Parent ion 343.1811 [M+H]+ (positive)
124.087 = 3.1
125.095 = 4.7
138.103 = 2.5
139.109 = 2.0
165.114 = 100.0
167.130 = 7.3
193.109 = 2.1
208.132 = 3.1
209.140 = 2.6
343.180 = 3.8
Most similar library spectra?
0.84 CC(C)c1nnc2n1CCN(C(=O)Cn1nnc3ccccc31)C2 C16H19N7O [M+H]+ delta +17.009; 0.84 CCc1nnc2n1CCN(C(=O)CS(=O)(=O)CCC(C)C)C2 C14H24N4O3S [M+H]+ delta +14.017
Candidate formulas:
C12H25ClF2N6O (-2.4 ppm), C13H20F2N8O (+3.0 ppm), C15H26N4O3S (+3.7 ppm), C10H27ClN8OS (+6.2 ppm), C16H27N2O4P (+8.7 ppm); 43 CHNOPSFCl formulas within 10 ppm
Q: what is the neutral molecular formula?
C15H26N4O3S
Calculate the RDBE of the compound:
5
Deduced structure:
CC(C)CCS(=O)(=O)CC(=O)N1CCn2c(nnc2C(C)C)C1
Name:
2-(3-methylbutanesulfonyl)-1-[3-(propan-2-yl)-5H,6H,7H,8H-[1,2,4]triazolo[4,3-a]pyrazin-7-yl]ethan-1-one
MS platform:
Bruker timsTOF Pro 2
Collision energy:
40 eV
